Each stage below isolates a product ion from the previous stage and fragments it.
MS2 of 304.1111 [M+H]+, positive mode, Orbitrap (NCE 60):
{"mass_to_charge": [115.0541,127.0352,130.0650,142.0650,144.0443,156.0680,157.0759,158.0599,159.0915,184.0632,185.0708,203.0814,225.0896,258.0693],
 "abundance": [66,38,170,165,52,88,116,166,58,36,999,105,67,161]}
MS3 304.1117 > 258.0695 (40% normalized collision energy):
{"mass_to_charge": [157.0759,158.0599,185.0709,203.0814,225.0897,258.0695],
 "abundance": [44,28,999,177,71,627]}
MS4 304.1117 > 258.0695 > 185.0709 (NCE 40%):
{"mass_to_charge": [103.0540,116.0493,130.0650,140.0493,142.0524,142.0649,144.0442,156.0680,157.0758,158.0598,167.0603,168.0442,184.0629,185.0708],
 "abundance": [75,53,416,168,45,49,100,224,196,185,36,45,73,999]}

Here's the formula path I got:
C15H18N3O2S+ -(C2H6O)-> C13H12N3OS+
Q: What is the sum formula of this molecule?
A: C15H17N3O2S
Q: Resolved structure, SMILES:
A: CCOC(=O)c1cnc(SC)nc1Nc1ccccc1C
